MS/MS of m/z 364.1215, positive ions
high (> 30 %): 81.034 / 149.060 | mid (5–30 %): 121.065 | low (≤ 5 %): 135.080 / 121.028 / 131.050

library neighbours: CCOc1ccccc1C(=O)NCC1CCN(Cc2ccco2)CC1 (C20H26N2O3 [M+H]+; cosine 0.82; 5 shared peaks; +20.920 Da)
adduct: [M+H]+
formula: C18H21NO5S
fragments: 149.060 C9H9O2+; 121.065 C8H9O+; 81.034 C5H5O+
smiles: CCOc1ccccc1C(=O)N(Cc1ccco1)C1CCS(=O)(=O)C1
name: N-(1,1-dioxo-1lambda6-thiolan-3-yl)-2-ethoxy-N-[(furan-2-yl)methyl]benzamide
instrument: Bruker timsTOF Pro 2
collision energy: 20 eV
ccs: 179.1
